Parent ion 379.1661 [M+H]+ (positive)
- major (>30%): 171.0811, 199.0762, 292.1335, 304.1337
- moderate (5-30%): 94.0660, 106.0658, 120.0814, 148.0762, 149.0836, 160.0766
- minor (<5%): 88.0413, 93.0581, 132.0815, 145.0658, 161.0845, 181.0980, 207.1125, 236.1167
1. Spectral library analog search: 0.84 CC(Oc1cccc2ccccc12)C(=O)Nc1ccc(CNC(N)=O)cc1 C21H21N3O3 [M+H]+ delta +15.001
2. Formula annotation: C22H22N2O4
3. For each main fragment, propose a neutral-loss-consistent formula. 292.1335 C19H18NO2+, 199.0762 C13H11O2+, 171.0811 C12H11O+
4. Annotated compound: methyl N-({4-[2-(naphthalen-1-yloxy)propanamido]phenyl}methyl)carbamate
5. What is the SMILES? c1ccc2cccc(OC(C)C(=O)Nc3ccc(CNC(=O)OC)cc3)c2c1
6. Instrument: Bruker timsTOF Pro 2
7. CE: 20 eV
8. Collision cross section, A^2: 200.2
